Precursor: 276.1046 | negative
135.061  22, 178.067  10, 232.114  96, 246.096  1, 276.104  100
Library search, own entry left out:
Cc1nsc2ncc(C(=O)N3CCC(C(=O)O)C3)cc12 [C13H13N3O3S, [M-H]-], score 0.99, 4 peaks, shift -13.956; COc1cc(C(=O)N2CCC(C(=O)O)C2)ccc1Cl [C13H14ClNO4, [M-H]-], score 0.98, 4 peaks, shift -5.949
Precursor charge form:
[M-H]-
Candidate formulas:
C7H18ClF2N5O2 (+0.6 ppm), C15H16FNO3 (+1.6 ppm), C12H21Cl2N3 (+2.2 ppm), C15H19NO2S (-6.4 ppm), C13H13F2N5 (-7.3 ppm); 21 CHNOPSFCl formulas within 10 ppm
Q: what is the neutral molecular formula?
C15H16FNO3
Can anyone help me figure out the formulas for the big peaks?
232.114 C14H15FNO-; 178.067 C10H9FNO-; 135.061 C9H8F-
What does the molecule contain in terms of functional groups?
carboxylic acid, amide, benzene ring, pyrrolidine, aryl fluoride
What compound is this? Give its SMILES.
O=C(O)C1CCN(C(=O)C2CC2c2cccc(F)c2)C1
MS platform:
Bruker timsTOF Pro 2
CE:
20 eV
CCS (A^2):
178.8
